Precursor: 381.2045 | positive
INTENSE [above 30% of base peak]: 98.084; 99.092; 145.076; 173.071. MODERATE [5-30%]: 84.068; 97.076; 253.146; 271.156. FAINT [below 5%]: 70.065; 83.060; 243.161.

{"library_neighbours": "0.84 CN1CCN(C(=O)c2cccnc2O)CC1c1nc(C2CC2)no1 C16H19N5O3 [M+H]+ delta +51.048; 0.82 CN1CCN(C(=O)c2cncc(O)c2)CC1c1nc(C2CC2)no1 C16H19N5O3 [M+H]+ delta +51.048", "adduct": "[M+H]+", "neutral_mass": "380.1961", "candidate_formulas": "C17H25FN6O3 (0.0 ppm), C18H29N4O3P (-1.3 ppm), C20H24N6O2 (+3.0 ppm), C21H33O2PS (+8.8 ppm); 62 CHNOPSFCl formulas within 10 ppm", "formula": "C20H24N6O2", "groups": "amide; tertiary amine; benzene ring; piperazine; pyrazole", "smiles": "CN1CCN(C(=O)Cc2nn(C)c3ccccc23)CC1c1nc(C2CC2)no1", "instrument": "Bruker timsTOF Pro 2", "collision_energy": "40 eV", "ccs": "187.8"}
